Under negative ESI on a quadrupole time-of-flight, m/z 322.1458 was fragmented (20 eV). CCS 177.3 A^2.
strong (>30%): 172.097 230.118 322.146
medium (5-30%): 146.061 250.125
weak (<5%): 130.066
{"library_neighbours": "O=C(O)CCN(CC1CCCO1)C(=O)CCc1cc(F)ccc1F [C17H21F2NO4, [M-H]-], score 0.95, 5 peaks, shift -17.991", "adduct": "[M-H]-", "neutral_mass": "323.1533", "formula": "C17H22FNO4", "groups": "carboxylic acid; amide; benzene ring; aryl fluoride", "smiles": "O=C(O)CCN(CC1CCCO1)C(=O)CCc1ccccc1F"}
